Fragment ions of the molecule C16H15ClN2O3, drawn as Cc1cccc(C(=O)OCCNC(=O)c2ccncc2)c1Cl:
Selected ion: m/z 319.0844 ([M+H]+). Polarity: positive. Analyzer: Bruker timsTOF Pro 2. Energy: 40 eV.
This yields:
Large (over 30%): 121.077 [C7H9N2+], 153.011 [C8H6ClO+]. Medium (5 to 30%): 79.042 [C5H5N+], 80.050 [C5H6N+], 94.066, 106.029 [C6H4NO+], 125.016 [C7H6Cl+], 149.071 [C8H9N2O+], 197.037 [C10H10ClO2+]. Small (up to 5%): 78.034 [C5H4N+], 93.057, 123.057.
CCS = 176.5
